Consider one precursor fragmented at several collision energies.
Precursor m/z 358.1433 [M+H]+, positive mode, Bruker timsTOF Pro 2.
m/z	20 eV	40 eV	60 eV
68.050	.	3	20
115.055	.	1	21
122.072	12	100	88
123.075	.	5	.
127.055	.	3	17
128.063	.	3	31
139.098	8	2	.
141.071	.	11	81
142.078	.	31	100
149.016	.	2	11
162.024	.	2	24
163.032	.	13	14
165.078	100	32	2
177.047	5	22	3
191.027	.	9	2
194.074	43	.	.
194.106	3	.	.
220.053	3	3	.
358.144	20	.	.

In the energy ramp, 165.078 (C7H9N4O+) starts as the base peak and 142.078 (C11H10+) ends as it.
- Label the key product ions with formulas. 194.074 C11H13ClN+; 177.047 C11H10Cl+; 165.078 C7H9N4O+; 163.032 C10H8Cl+; 162.024 C10H7Cl+; 149.016 C9H6Cl+; 142.078 C11H10+; 141.071 C11H9+
- Assigned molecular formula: C18H20ClN5O
- What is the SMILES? O=C(NCc1nc(C2CC2)n[nH]1)N1CC=C(c2cccc(Cl)c2)CC1
